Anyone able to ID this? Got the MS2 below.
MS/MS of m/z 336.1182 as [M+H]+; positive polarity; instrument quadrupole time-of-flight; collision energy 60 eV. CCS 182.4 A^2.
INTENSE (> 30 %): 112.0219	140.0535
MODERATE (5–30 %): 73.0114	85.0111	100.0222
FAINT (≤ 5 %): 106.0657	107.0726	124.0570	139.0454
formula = C16H18FN3O2S
smiles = CCC(NC(=O)C(=O)Nc1ccc(C)cc1F)c1ncc(C)s1
